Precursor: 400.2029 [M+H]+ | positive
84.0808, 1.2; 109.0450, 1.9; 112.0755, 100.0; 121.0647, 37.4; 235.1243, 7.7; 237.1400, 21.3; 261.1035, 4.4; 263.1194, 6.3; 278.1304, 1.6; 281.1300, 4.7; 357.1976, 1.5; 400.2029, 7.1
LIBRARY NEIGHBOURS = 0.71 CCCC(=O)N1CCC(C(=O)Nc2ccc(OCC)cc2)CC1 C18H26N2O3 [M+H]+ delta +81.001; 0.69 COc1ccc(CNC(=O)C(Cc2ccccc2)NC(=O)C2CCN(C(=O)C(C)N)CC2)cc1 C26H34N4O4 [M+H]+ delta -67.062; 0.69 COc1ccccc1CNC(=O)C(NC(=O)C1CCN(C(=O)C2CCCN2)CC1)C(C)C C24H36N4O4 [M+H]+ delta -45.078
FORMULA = C22H26FN3O3
FRAGMENTS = 263.1194 C14H16FN2O2+, 261.1035 C14H14FN2O2+, 237.1400 C13H18FN2O+, 235.1243 C13H16FN2O+, 121.0647 C8H9O+, 112.0755 C6H10NO+
SMILES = COc1cccc(CNC(=O)N2CCC(C(=O)NCc3ccc(F)cc3)CC2)c1
INSTRUMENT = Orbitrap ID-X
COLLISION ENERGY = 20% (normalized)
